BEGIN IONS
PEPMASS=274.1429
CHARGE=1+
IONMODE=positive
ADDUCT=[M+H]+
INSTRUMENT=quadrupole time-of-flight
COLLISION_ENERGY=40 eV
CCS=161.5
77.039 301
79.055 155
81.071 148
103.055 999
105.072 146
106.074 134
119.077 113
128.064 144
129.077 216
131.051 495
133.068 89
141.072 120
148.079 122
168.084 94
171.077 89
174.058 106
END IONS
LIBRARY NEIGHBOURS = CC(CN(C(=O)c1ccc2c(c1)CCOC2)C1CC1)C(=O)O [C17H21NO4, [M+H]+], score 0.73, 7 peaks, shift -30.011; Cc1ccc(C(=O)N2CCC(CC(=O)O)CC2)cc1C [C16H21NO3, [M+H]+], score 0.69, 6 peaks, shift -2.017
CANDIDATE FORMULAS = C14H21F2NS (-2.4 ppm), C16H19NO3 (-3.2 ppm), C14H18F3NO (+5.8 ppm), C13H20FNO4 (-7.4 ppm), C17H17F2N (+9.9 ppm); 16 CHNOPSFCl formulas within 10 ppm
FORMULA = C16H19NO3
PRECURSOR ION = C16H20NO3+
DIAGNOSTIC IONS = 77.039 = phenyl
SMILES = c1(CCNC(=O)C2CC2C2CC2)cccc(C(=O)O)c1
